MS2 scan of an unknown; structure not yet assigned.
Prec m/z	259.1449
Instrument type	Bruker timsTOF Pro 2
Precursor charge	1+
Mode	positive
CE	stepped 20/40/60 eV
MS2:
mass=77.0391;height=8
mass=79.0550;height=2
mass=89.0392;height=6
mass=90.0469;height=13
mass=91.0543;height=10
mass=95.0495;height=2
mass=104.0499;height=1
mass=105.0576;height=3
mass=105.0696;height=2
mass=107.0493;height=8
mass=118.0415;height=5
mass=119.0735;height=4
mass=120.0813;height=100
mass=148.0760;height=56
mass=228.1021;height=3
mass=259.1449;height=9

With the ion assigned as [M+H-H2O]+, the free molecule has mass 259.1449 + 17.0033 = 276.1482.
Filtering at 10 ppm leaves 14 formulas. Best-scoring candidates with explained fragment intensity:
C8H20N8OS +0.4 ppm, 68%
C15H20N2O3 +2.9 ppm, 100%
C10H21ClN6O +6.0 ppm, 96%
C9H21N6O2P +6.6 ppm, 100%
C8H17FN8O2 +8.5 ppm, 100%
Tied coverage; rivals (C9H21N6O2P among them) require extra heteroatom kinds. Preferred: C15H20N2O3, +2.9 ppm, RDBE 7.
With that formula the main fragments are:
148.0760 C9H10NO+, loss of C6H9NO
120.0813 C8H10N+, loss of C7H9NO2
107.0493 C7H7O+, loss of C8H12N2O
91.0543 C7H7+, loss of C8H12N2O2; benzyl/tropylium
90.0469 C7H6+, loss of C8H13N2O2
89.0392 C7H5+, loss of C8H14N2O2
77.0391 C6H5+, loss of C9H14N2O2; phenyl
Assign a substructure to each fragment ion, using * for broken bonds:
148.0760 *Cc1ccc(C(=O)NC)cc1
107.0493 *C(=O)c1ccc(*)cc1
91.0543 *Cc1ccc(*)cc1
90.0469 *Cc1ccc(*)cc1
Conclusion: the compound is CNC(=O)c1ccc(CNC(=O)C2CC(C)(O)C2)cc1, formula C15H20N2O3.
